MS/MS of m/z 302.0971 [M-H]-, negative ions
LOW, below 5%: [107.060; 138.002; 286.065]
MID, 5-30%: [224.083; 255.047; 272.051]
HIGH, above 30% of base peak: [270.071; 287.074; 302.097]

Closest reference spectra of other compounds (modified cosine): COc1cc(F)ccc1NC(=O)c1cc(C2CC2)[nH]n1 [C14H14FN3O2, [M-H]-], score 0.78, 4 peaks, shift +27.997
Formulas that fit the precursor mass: C15H17N3O2S (+0.8 ppm), C14H19ClFNO3 (+2.1 ppm), C12H15F2N3O4 (+4.3 ppm), C15H14FN3O3 (+8.1 ppm), C8H22N3O5PS (+8.6 ppm); 45 CHNOPSFCl formulas within 10 ppm
Proposed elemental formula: C15H17N3O2S
Key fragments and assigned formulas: 287.074 C14H13N3O2S-, 272.051 C13H10N3O2S-, 270.071 C14H12N3OS-
Assigned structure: COc1cc(SC)ccc1NC(=O)c1cc(C2CC2)[nH]n1
Instrument: Bruker timsTOF Pro 2
Which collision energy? 20 eV
Collision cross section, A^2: 179.2
